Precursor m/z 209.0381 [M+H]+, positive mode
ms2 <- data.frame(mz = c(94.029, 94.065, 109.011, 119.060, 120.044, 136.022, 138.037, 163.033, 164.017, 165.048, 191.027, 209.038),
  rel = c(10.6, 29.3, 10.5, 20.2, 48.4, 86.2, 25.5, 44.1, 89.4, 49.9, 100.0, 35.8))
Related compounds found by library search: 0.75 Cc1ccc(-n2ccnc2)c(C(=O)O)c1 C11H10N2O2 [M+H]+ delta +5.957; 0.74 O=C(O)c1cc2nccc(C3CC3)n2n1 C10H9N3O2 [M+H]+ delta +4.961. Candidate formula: C9H8N2O2S. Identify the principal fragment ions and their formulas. 191.027 C9H7N2OS+, 165.048 C8H9N2S+, 163.033 C8H7N2S+, 94.029 C5H4NO+. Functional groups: carboxylic acid, thiazole. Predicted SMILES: Cc1ncsc1-c1c[nH]cc1C(=O)O. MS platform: Orbitrap ID-X. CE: NCE 45%.
